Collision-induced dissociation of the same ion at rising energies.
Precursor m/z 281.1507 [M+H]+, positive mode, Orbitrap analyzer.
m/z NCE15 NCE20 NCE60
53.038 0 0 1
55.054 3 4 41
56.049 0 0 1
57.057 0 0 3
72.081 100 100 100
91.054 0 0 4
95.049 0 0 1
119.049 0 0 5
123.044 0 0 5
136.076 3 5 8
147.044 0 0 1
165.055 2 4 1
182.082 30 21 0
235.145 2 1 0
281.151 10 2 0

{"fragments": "182.082 C9H12NO3+; 72.081 C4H10N+; 55.054 C4H7+", "formula": "C14H20N2O4", "smiles": "CC(C)C(N)C(=O)NC(Cc1ccc(O)cc1)C(=O)O", "name": "Val-Tyr"}
